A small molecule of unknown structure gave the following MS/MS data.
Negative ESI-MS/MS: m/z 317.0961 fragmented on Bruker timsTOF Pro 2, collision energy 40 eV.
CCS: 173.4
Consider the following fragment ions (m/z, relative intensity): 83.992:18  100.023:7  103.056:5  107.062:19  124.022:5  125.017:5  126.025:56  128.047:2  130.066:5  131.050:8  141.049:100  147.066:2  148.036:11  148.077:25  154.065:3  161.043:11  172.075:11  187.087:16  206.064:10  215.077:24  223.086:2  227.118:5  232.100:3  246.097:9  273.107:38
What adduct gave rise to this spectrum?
[M-H]-
Calculate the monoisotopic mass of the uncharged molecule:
318.1038
Peak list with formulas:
273.107 C15H17N2OS-, 141.049 C6H9N2S-, 126.025 C5H6N2S-
Which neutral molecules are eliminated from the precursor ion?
CO2 (carbon dioxide) to 273.107
Formula:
C16H18N2O3S
Give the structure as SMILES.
C(CC(=O)NC(C)(C)c1nccs1)c1ccc(C(=O)O)cc1
